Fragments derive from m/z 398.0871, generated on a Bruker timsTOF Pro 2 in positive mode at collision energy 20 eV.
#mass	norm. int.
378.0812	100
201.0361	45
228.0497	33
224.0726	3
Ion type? [M+H]+. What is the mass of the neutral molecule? 397.0796. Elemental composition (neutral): C18H17F2NO5S. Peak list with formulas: 378.0812 C18H17FNO5S+; 201.0361 C9H7F2O3+. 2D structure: c1(OC)cccc(C(=O)N2CCS(=O)(=O)c3ccccc3C2)c1OC(F)F.
